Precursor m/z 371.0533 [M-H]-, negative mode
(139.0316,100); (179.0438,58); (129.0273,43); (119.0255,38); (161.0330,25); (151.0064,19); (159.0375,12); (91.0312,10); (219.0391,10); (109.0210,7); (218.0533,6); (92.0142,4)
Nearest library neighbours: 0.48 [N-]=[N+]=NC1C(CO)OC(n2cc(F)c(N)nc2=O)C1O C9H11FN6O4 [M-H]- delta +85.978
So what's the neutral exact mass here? 372.0601
Formula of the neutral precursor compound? C15H12ClF3N4O2
Annotated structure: C(CO)c1cn(Cc2nnc(-c3cccc(Cl)c3)o2)nc1C(F)(F)F
MS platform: Bruker timsTOF Pro 2
Collision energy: 40 eV
CCS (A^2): 186.7
